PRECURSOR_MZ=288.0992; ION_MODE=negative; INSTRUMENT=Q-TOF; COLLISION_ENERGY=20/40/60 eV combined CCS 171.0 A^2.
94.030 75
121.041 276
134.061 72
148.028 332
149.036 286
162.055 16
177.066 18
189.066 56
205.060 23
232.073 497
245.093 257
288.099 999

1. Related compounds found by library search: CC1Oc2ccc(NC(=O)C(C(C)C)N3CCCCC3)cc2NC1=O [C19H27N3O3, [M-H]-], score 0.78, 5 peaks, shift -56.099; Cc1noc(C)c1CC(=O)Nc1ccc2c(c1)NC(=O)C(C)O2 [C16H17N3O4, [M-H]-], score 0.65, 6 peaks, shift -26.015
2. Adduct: [M-H]-
3. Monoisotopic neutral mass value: 289.1063
4. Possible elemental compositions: C14H15N3O4 (+0.8 ppm), C7H21ClN5O3P (-2.0 ppm), C9H18F3N3O2S (-2.4 ppm), C15H11N7 (-3.9 ppm), C12H12FN7O (-7.8 ppm); 31 CHNOPSFCl formulas within 10 ppm
5. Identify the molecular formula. C14H15N3O4
6. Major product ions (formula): 232.073 C11H10N3O3-; 149.036 C7H5N2O2-; 148.028 C7H4N2O2-
7. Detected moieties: amide; lactam; benzene ring
8. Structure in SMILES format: CC1Oc2ccc(NC(=O)C3CCC(=O)N3)cc2NC1=O
9. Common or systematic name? N-(2-methyl-3-oxo-3,4-dihydro-2H-1,4-benzoxazin-6-yl)-5-oxopyrrolidine-2-carboxamide
